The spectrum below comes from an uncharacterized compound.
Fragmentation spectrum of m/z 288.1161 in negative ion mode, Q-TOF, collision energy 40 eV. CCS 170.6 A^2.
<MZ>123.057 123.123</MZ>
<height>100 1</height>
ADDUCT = [M-H]-
FORMULA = C15H16FN3O2
SMILES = Cc1ncn(CCC(=O)Nc2cccc(F)c2)c(=O)c1C
